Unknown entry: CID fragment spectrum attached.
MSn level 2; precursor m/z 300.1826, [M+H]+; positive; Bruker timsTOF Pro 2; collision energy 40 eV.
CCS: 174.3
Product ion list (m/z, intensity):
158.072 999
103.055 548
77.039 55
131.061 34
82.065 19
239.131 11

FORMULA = C16H21N5O
SMILES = NC(=O)CC1CCN(Cc2cnn(-c3ccccc3)n2)CC1
